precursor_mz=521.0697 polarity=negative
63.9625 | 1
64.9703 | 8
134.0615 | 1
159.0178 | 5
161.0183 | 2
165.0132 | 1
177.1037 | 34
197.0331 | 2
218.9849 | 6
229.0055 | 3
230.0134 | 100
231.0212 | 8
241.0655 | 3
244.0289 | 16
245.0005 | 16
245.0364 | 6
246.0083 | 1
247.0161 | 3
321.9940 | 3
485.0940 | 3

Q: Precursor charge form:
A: [M+Cl]-
Q: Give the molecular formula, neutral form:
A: C20H21F3N4O3S2
Q: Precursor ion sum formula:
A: C20H21ClF3N4O3S2-
Q: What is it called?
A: 1-(3-METHOXYPHENYL)-4-({2-METHYL-5-[5-(TRIFLUOROMETHYL)-1H-PYRAZOL-3-YL]THIOPHEN-3-YL}SULFONYL)PIPERAZINE
Q: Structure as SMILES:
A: COc1cccc(N2CCN(S(=O)(=O)c3cc(-c4cc(C(F)(F)F)[nH]n4)sc3C)CC2)c1
Q: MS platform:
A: Orbitrap ID-X
Q: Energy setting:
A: NCE 60
